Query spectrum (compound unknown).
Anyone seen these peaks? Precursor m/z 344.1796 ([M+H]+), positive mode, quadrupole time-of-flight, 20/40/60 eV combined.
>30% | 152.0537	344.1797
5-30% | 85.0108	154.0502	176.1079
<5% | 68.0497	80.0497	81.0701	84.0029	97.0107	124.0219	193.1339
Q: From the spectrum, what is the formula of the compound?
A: C19H25N3OS
Q: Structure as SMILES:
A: CC(NC(=O)C1CCC(n2cccc2)CC1)c1csc(C2CC2)n1
